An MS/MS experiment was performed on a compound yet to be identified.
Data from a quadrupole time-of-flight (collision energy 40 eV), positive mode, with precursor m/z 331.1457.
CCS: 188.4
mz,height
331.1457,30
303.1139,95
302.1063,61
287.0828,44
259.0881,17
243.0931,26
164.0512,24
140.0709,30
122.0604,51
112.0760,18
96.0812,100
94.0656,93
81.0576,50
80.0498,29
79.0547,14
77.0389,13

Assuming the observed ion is [M+H]+, M is 331.1457 - 1.0073 = 330.1384 Da.
10 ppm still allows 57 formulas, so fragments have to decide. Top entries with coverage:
C18H19FN2O3 +1.4 ppm, 100%
C13H20ClFN6O +4.0 ppm, 95%
C12H20FN6O2P +4.5 ppm, 100%
C21H18N2O2 +4.8 ppm, 96%
C11H16F2N8O2 +6.0 ppm, 100%
C18H19FN2O3 and C11H16F2N8O2 tie on the fragments. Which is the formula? C18H19FN2O3 (+1.4 ppm, RDBE 10).
The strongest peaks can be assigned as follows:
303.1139 C16H16FN2O3+, loss of ethylene (C2H4)
302.1063 C16H15FN2O3+, loss of C2H5
287.0828 C15H12FN2O3+, loss of C3H8
259.0881 C14H12FN2O2+, loss of C4H8O
243.0931 C14H12FN2O+, loss of C4H8O2
77.0389 C6H5+, loss of C12H15FN2O3; phenyl
Result: 2-[2-(4-ethoxy-3-fluorophenyl)ethenyl]-4-(propan-2-yl)pyrimidine-5-carboxylic acid | C18H19FN2O3 | CCOc1ccc(C=Cc2ncc(C(=O)O)c(C(C)C)n2)cc1F
